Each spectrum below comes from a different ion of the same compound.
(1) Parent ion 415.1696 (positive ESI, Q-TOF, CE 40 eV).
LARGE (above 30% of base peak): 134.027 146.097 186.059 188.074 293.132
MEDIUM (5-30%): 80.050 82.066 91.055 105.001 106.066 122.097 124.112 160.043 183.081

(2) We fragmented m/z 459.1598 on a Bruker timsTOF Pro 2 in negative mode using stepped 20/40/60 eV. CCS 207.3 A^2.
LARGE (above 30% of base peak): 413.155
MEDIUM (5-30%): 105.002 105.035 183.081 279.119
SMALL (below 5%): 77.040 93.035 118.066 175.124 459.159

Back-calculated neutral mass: 414.1623 from 415.1696 as [M+H]+, 414.1616 from 459.1598 as [M+HCOO]-.
Q: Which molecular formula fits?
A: C22H26N2O4S
Q: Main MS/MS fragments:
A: from the [M+HCOO]- precursor, 413.155 C22H25N2O4S-, 183.081 C13H11O-, 105.035 C7H5O-, 105.002 C3H5O2S-, 77.040 C6H5-
Q: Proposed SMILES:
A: O=C(NC1CCN(S(=O)(=O)C2CC2)CC1)C(Oc1ccccc1)c1ccccc1
